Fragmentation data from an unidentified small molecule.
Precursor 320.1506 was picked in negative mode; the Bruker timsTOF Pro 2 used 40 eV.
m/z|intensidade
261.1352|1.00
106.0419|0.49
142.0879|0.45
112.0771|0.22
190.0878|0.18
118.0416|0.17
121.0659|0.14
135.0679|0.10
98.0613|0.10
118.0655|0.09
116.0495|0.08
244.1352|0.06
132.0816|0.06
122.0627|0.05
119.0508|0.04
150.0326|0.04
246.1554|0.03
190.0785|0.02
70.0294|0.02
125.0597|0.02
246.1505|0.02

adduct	[M-H]-
neutral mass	321.1576
precursor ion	C17H22NO5-
fragments	261.1352 C15H19NO3-, 142.0879 C7H12NO2-, 106.0419 C7H6O-
formula	C17H23NO5
rdbe	7
groups	carboxylic acid; amide; methoxy; benzene ring
smiles	C(Cc1ccc(C(=O)O)cc1OC)NC(=O)C1CCOC(C)C1
